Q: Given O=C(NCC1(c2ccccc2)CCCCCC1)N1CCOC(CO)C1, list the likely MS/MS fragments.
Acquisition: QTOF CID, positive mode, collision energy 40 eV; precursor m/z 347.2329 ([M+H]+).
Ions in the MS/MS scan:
- small peaks [≤ 5 %]: 105.0341
- mid-size peaks [5–30 %]: 91.0549 [C7H7+],100.0763 [C5H10NO+],144.0659 [C6H10NO3+],105.0705 [C8H9+],74.0606 [C3H8NO+],88.0763 [C4H10NO+]
- big peaks [> 30 %]: 118.0869 [C5H12NO2+]
